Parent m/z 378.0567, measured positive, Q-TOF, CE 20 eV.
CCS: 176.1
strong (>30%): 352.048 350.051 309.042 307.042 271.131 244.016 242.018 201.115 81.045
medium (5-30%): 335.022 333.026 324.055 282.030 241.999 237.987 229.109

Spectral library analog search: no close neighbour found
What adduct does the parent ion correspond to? [M+H]+
Based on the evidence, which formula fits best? C15H16BrN5O2
PRECURSOR_FORMULA: C15H17BrN5O2+
Assign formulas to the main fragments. 242.018 C10H13BrNO+, 237.987 C10H9BrNO+
Anyone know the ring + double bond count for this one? 10
In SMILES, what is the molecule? Cc1cc2c(cc1Br)N(C(=O)C1(n3cnnn3)CC1)CC(C)O2
